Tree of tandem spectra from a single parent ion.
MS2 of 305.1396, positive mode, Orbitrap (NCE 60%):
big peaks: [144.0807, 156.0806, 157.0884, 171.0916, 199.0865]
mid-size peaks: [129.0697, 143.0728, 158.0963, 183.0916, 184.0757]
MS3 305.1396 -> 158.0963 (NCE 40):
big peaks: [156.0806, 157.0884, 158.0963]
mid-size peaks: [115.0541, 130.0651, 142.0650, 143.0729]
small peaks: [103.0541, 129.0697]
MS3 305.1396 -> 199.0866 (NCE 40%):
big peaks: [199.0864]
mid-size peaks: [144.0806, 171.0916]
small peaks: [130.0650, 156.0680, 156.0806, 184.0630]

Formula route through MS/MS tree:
C18H17N4O+ -(C7H5N3O)-> C11H12N+
C18H17N4O+ -(C6H6N2)-> C12H11N2O+
1. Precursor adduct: [M+H]+
2. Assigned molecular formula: C18H16N4O
3. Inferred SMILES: Cc1ccc2nc(C)c(C(=O)NN=Cc3cccnc3)cc2c1
